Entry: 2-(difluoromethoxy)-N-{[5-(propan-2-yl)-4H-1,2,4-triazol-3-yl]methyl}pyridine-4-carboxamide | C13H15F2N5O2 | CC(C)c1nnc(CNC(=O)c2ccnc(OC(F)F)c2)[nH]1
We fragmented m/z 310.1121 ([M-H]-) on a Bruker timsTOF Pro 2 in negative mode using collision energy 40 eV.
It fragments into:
large [>30%]: m/z 187.033 [C7H5F2N2O2-], 187.038, 190.009
medium [5-30%]: m/z 175.028
CCS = 195.1
